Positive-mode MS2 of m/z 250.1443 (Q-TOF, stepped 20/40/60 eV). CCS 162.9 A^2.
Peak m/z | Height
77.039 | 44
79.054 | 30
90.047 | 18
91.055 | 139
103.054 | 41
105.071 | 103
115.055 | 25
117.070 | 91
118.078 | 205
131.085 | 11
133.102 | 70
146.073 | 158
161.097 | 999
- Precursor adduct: [M+H]+
- Possible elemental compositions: C14H19NO3 (+2.1 ppm), C12H21F2NS (+3.0 ppm), C8H20N5O2P (+6.3 ppm); 8 CHNOPSFCl formulas within 10 ppm
- Which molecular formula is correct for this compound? C14H19NO3
- Key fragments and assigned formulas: 161.097 C11H13O+; 146.073 C10H10O+; 118.078 C9H10+
- Which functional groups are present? carboxylic acid; amide; benzene ring
- Structure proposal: CC(NC(=O)c1ccc(C(C)(C)C)cc1)C(=O)O
- Compound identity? 2-[(4-tert-butylphenyl)formamido]propanoic acid
